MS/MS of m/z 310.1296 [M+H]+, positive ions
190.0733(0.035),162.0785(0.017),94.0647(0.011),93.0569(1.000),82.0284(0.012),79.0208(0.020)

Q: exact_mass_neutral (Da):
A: 309.1226
Q: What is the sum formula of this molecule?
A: C16H15N5O2
Q: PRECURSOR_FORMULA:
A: C16H16N5O2+
Q: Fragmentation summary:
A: 93.0569 C6H7N+
Q: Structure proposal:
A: c1cc(OCc2ccncc2)ccc1NC(=O)c1cnnn1C
Q: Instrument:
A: Orbitrap ID-X
Q: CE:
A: 30% (normalized)
